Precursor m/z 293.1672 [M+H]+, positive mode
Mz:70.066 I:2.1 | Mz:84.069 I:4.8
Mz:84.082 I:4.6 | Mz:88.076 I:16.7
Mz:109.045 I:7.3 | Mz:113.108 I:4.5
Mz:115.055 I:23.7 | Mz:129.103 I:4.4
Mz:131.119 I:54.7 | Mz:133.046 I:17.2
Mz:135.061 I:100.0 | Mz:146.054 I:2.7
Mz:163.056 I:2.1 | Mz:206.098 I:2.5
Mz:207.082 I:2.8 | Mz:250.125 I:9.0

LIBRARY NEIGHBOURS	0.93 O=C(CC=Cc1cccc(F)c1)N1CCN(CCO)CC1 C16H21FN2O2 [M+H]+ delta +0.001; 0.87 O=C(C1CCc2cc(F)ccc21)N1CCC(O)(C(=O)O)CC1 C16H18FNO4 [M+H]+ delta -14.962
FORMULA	C16H21FN2O2
NAME	4-(4-fluorophenyl)-1-[4-(2-hydroxyethyl)piperazin-1-yl]but-3-en-1-one
SMILES	O=C(CC=Cc1ccc(F)cc1)N1CCN(CCO)CC1
INSTRUMENT	Bruker timsTOF Pro 2
COLLISION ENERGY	40 eV
CCS	175.5
